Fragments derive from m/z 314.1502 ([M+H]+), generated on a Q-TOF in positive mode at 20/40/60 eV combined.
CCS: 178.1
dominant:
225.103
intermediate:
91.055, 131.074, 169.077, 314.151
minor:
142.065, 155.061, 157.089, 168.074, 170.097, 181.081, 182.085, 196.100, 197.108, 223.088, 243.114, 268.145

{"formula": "C17H19N3O3", "smiles": "Cc1ccc(-n2nc(C(=O)NC(C)C(=O)O)c3c2CCC3)cc1"}
